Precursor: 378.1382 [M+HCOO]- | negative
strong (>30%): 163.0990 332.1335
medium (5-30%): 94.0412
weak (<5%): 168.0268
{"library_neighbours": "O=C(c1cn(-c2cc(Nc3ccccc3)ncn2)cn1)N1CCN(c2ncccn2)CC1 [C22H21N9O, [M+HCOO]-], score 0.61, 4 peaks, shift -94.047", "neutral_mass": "333.1401", "formula": "C16H17F2N5O", "groups": "urea, benzene ring, piperazine, aryl fluoride", "smiles": "O=C(NCc1ccc(F)c(F)c1)N1CCN(c2cccnn2)CC1", "instrument": "Bruker timsTOF Pro 2", "collision_energy": "stepped 20/40/60 eV", "ccs": "189.7"}
